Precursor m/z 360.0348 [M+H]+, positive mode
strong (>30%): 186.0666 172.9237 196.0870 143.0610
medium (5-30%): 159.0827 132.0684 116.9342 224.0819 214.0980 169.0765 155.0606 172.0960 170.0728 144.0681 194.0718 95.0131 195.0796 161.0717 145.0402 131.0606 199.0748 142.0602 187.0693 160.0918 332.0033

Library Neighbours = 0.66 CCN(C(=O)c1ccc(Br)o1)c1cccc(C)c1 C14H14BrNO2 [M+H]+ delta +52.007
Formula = C16H14BrN3O2
Fragments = 224.0819 C13H10N3O+; 214.0980 C12H12N3O+; 196.0870 C12H10N3+; 186.0666 C10H8N3O+; 172.9237 C5H2BrO2+; 169.0765 C11H9N2+; 143.0610 C9H7N2+; 116.9342 C3H2Br+
Smiles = CCn1ccnc1-c1cccc(NC(=O)c2ccc(Br)o2)c1
Instrument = Bruker timsTOF Pro 2
Collision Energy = 60 eV
Ccs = 180.9
